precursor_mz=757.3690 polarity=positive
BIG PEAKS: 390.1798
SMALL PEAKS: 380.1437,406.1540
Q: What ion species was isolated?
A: [2M+Na]+
Q: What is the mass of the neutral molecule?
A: 367.1896
Q: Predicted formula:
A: C21H25N3O3
Q: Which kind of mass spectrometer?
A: Bruker timsTOF Pro 2
Q: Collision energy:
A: 40 eV
Q: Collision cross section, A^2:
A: 264.2
